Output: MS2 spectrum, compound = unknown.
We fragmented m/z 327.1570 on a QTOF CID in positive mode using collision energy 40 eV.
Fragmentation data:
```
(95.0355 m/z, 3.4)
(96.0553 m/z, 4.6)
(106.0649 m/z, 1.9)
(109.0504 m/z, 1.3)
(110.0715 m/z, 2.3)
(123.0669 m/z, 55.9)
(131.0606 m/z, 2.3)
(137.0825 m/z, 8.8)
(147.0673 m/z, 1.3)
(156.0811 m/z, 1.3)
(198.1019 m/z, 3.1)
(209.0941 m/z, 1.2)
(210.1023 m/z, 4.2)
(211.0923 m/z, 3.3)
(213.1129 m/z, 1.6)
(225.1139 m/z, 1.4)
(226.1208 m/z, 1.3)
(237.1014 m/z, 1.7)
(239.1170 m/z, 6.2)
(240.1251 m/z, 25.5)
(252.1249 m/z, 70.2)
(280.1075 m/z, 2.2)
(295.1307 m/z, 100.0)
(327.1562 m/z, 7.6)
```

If [M+H]+ is correct, the neutral compound is 327.1570 - 1.0073 = 326.1497 Da.
Entry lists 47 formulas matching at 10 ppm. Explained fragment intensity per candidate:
C16H18N6O2 +1.8 ppm, 100%
C14H23N4O3P -3.2 ppm, 96%
C15H22N2O6 +5.9 ppm, 93%
C16H18N6O2 (+1.8 ppm, RDBE 11) gives the best fit to the product ions.
Observed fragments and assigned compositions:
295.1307 C15H15N6O+, loss of methanol (CH4O)
252.1249 C14H14N5+, loss of C2H5NO2
240.1251 C13H14N5+, loss of C3H5NO2
Structural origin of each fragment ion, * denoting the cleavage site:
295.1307 *C(=O)NCc1ccc(Nc2cc(CC)nc3ncnn23)cc1
252.1249 *Cc1ccc(Nc2cc(CC)nc3ncnn23)cc1
240.1251 *c1ccc(Nc2cc(CC)nc3ncnn23)cc1
The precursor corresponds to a C16H18N6O2 species with structure CCc1cc(Nc2ccc(CNC(=O)OC)cc2)n2ncnc2n1.
